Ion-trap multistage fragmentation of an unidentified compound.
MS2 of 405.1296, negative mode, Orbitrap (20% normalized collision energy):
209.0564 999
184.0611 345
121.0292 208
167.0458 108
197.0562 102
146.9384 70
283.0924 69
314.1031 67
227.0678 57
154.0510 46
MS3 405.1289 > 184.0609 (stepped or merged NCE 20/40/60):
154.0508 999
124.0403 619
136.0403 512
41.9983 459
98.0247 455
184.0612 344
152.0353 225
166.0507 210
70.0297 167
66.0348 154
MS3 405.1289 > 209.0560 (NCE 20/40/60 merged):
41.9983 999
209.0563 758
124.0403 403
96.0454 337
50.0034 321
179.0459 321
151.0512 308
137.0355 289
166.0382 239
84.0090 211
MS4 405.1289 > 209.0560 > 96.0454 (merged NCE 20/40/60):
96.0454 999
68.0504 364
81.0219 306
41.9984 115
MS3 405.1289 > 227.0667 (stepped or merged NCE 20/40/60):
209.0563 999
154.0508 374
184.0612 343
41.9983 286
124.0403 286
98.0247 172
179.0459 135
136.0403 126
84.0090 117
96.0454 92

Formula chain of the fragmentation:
C19H21N2O8- -(C11H11NO4)-> C8H10NO4-
C19H21N2O8- -(C10H12O4)-> C9H9N2O4- -(C4H3NO3)-> C5H6NO-
C19H21N2O8- -(C10H10O3)-> C9H11N2O5-
{"adduct": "[M-H]-", "formula": "C19H22N2O8", "smiles": "C=C1CCOC2(C(O)C(C)(O)COC(=O)c3ccccc3)NC(=O)C1(O)NC2=O", "name": "Bicyclomycin benzoate"}
